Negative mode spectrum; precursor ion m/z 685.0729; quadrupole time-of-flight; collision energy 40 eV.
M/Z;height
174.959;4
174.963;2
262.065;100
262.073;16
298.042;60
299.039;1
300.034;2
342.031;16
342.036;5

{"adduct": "[2M-H]-", "formula": "C13H14ClN3O4S", "precursor_ion": "C26H27Cl2N6O8S2-", "smiles": "Cc1nn(C)c(C)c1NS(=O)(=O)c1ccc(Cl)c(C(=O)O)c1"}
